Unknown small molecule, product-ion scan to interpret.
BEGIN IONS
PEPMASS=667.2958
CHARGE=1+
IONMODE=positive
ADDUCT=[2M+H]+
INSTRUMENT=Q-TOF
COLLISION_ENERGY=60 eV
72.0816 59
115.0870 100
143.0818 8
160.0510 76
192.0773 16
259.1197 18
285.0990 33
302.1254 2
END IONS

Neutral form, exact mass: 333.1437. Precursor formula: C30H39N10O8+. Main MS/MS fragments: 285.0990 C14H13N4O3+, 259.1197 C13H15N4O2+, 192.0773 C9H10N3O2+, 160.0510 C8H6N3O+, 143.0818 C6H11N2O2+, 115.0870 C5H11N2O+, 72.0816 C4H10N+. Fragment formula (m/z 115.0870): C5H11N2O+. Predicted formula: C15H19N5O4. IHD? 9. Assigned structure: CCCC(NC(N)=O)C(=O)Nc1ccc2[nH]nc(C(=O)OC)c2c1.
